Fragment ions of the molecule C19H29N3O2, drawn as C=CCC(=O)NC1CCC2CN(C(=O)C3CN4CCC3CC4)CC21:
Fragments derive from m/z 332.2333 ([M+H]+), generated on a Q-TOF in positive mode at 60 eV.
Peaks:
strong (>30%): 110.097 [C7H12N+]
medium (5-30%): 68.050 [C4H6N+] 69.034 [C4H5O+] 77.039 [C6H5+] 79.055 [C6H7+] 80.051 [C5H6N+] 81.070 [C6H9+] 82.066 [C5H8N+] 93.070 [C7H9+] 94.066 [C6H8N+] 95.073 [C6H9N+] 108.081 [C7H10N+] 122.097 [C8H12N+] 138.092 [C8H12NO+] 207.150 [C12H19N2O+]
weak (<5%): 91.055 [C7H7+] 96.081 [C6H10N+] 127.123 [C7H15N2+] 139.124 [C8H15N2+]
